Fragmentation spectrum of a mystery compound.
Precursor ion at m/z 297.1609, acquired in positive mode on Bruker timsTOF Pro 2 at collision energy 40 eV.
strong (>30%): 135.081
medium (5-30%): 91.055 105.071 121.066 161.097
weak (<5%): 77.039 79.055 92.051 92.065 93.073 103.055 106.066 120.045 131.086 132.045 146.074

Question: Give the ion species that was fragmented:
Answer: [M+H]+
Question: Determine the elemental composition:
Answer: C18H20N2O2
Question: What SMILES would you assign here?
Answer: COc1ccc2c(c1)CCCN(C(=O)Nc1ccccc1)C2
